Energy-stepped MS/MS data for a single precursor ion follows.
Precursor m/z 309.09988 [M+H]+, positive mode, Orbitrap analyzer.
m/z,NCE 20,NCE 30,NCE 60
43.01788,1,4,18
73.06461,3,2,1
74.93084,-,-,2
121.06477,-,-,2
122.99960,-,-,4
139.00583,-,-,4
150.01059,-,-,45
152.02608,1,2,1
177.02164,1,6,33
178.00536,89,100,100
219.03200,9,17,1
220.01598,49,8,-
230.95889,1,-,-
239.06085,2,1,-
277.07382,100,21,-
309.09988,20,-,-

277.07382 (C14H14ClN2O2+) dominates at low energy and 178.00536 (C9H5ClNO+) at high energy.
fragments: 277.07382 C14H14ClN2O2+; 220.01598 C11H7ClNO2+; 219.03200 C11H8ClN2O+; 178.00536 C9H5ClNO+; 177.02164 C9H6ClN2+; 150.01059 C8H5ClN+; 43.01788 C2H3O+
formula: C15H17ClN2O3
smiles: COCC(C)NC(=O)c1c(-c2ccccc2Cl)noc1C
name: 3-(2-chlorophenyl)-N-(1-methoxypropan-2-yl)-5-methyl-1,2-oxazole-4-carboxamide
